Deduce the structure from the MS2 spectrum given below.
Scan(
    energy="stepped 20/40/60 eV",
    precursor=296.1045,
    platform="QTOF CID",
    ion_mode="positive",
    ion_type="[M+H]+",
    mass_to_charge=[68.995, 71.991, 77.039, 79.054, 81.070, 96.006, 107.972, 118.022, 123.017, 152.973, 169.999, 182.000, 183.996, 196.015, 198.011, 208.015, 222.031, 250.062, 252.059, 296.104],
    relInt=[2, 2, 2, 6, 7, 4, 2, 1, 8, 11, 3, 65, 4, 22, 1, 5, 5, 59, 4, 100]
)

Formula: C11H16F3N3OS
Smiles: CCOCC1CCN(c2nnc(C(F)(F)F)s2)CC1
